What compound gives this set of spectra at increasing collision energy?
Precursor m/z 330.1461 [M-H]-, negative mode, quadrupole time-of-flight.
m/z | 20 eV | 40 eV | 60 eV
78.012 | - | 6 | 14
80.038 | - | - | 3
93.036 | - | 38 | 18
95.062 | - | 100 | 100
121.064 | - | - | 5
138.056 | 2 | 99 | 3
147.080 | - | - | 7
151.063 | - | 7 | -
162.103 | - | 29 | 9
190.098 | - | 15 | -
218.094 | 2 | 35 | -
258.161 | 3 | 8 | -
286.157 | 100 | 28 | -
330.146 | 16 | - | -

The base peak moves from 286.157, C16H20N3O2-, at the lowest energy to 95.062, C5H7N2-, at the highest.
FRAGMENTS	286.157 C16H20N3O2-, 218.094 C11H12N3O2-, 190.098 C10H12N3O-, 162.103 C9H12N3-, 138.056 C7H8NO2-, 95.062 C5H7N2-, 93.036 C6H5O-
FORMULA	C17H21N3O4
SMILES	CCc1oc(C(=O)N2CCCC2c2cnn(C)c2C)cc1C(=O)O
